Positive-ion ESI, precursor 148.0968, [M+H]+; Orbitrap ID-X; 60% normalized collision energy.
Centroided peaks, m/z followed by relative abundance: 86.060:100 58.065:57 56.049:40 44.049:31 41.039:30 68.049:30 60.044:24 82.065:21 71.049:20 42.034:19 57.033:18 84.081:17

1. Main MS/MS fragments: 86.060 C4H8NO+, 58.065 C3H8N+, 56.049 C3H6N+, 44.049 C2H6N+, 41.039 C3H5+
2. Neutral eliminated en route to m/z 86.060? C2H6O2
3. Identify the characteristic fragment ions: 84.081 = tetrahydropyridinium (piperidine type)
4. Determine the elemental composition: C6H13NO3
5. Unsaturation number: 1
6. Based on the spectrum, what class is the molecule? Organoheterocyclic compounds > Piperidines
7. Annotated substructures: alcohol; secondary amine; piperidine
8. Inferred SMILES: C1CC(O)C(O)C(CO)N1
9. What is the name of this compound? Fagomine
10. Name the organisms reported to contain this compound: Morus alba, Castanospermum australe and others
